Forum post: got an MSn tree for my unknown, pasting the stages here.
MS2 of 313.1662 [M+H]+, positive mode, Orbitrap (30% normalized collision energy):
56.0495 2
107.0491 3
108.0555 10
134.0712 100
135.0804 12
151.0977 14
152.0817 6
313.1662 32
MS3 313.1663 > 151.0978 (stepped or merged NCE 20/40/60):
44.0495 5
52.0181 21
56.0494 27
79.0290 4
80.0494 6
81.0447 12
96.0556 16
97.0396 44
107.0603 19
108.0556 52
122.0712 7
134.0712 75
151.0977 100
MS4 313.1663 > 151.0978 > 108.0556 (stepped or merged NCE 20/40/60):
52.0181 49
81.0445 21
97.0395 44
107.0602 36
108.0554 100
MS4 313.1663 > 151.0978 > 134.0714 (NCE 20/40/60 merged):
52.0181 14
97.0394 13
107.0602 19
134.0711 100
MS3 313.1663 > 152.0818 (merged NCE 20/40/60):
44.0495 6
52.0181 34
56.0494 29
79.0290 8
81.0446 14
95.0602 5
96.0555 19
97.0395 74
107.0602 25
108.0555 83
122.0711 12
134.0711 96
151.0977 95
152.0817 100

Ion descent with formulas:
C17H21N4O2+ -(C10H10O2)-> C7H11N4+ -(C2H5N)-> C5H6N3+
C17H21N4O2+ -(C10H10O2)-> C7H11N4+ -(H3N)-> C7H8N3+
Q: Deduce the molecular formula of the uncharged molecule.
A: C17H20N4O2
Q: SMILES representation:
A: CCOc1ccc(CC(=O)NC2CN(c3cnccn3)C2)cc1
